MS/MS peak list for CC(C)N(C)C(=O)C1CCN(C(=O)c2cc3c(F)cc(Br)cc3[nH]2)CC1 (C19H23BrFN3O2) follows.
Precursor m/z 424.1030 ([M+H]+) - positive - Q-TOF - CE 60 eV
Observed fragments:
High (> 30 %):
112.0761 [C6H10NO+]	239.9463 [C9H4BrFNO+]	84.0809 [C5H10N+]	211.9515 [C8H4BrFN+]	184.9407
Mid (5–30 %):
126.0920 [C7H12NO+]	225.9659	74.0964 [C4H12N+]	94.0654 [C6H8N+]	168.1398 [C10H18NO+]	67.0543 [C5H7+]
Low (≤ 5 %):
147.0486
Ion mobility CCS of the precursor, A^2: 194.8
